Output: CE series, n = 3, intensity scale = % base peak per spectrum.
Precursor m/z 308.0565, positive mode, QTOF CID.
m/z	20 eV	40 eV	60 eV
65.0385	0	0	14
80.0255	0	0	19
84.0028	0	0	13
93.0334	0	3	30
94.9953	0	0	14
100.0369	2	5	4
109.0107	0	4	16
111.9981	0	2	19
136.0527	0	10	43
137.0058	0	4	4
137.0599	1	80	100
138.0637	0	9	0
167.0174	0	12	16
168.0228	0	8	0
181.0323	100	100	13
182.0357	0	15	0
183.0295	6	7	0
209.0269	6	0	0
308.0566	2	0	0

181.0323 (C9H9O2S+) dominates at low energy and 137.0599 (C8H9O2+) at high energy.
Identify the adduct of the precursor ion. [M+H]+
Elemental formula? C12H12F3NO3S
Q: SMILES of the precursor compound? O=C(CSc1ccc2c(c1)OCCO2)NCC(F)(F)F
